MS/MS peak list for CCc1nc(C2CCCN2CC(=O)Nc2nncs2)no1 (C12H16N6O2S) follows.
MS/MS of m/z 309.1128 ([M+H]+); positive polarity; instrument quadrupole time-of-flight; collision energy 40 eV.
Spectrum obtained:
strong (>30%): 82.0656 110.0604 180.1139
medium (5-30%): 70.0654 114.0124 124.0877 211.0654
weak (<5%): 127.9918 183.0709
Ion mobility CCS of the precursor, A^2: 171.8
